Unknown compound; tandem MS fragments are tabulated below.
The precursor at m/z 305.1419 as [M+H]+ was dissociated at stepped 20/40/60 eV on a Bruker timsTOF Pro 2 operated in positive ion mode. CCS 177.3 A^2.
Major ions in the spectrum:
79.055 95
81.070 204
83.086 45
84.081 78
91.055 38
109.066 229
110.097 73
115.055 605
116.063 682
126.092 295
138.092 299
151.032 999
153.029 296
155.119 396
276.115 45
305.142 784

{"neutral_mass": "304.1342", "precursor_ion": "C17H22ClN2O+", "fragments": "151.032 C9H8Cl+, 116.063 C9H8+, 115.055 C9H7+", "diagnostic_ions": "84.081 = tetrahydropyridinium (piperidine type)", "formula": "C17H21ClN2O", "rdbe": "8", "groups": "amide, secondary amine, benzene ring, piperidine, aryl chloride", "smiles": "O=C(NC1CCc2c(Cl)cccc21)C1CC12CCNCC2"}
